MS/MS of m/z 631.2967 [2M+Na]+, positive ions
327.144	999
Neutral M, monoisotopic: 304.1535
Write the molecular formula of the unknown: C15H20N4O3
Annotate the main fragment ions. 327.144 C15H20N4NaO3+
Assigned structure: C(N)(=O)NC(C(=O)Nc1ccc2oc(C)nc2c1)C(C)CC
MS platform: Bruker timsTOF Pro 2
Energy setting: stepped 20/40/60 eV
Collision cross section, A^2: 236.0
